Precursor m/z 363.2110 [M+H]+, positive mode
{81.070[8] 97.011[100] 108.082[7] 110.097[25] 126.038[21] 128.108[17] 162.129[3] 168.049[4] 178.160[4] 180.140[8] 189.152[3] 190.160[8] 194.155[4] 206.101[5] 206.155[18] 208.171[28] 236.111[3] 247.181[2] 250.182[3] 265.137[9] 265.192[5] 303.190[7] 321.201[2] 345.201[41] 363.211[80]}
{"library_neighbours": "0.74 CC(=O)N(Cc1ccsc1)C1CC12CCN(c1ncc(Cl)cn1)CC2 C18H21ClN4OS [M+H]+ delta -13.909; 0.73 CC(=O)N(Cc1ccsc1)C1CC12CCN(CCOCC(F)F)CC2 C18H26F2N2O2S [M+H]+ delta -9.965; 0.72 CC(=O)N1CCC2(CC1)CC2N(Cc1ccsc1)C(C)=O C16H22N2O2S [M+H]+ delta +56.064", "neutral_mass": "362.2028", "formula": "C20H30N2O2S", "precursor_ion": "C20H31N2O2S+", "rdbe": "7", "name": "N-[6-(2-hydroxycyclohexyl)-6-azaspiro[2.5]octan-1-yl]-N-[(thiophen-3-yl)methyl]acetamide", "smiles": "CC(=O)N(Cc1ccsc1)C1CC12CCN(C1CCCCC1O)CC2", "instrument": "Bruker timsTOF Pro 2", "collision_energy": "40 eV", "ccs": "187.3"}
